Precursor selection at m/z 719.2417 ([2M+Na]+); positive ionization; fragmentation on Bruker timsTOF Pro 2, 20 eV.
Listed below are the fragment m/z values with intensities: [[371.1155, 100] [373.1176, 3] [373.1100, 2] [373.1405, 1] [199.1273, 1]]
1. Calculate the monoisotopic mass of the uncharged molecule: 348.1256
2. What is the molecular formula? C16H20N4O3S
3. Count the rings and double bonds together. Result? 9
